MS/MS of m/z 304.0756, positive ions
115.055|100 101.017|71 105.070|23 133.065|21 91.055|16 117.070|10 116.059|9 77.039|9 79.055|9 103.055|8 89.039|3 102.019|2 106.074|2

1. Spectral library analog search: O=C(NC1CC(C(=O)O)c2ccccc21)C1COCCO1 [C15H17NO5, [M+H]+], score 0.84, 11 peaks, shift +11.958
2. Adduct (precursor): [M+H]+
3. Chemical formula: C14H13N3O3S
4. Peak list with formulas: 115.055 C9H7+, 105.070 C8H9+, 101.017 C3H5N2S+
5. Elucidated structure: Cc1nnsc1C(=O)NC1CC(C(=O)O)c2ccccc21
6. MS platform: Bruker timsTOF Pro 2
7. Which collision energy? 60 eV
8. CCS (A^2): 169.0
